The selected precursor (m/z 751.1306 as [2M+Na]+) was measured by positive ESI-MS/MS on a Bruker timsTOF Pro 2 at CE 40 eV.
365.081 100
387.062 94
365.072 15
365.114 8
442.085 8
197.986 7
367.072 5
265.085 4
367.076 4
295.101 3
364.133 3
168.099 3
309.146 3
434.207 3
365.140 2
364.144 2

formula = C14H15F3N2O4S
groups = sulfonamide, benzene ring, piperidine, trifluoromethyl
smiles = CC1C(C(F)(F)F)CCCN1S(=O)(=O)c1ccc2[nH]c(=O)oc2c1
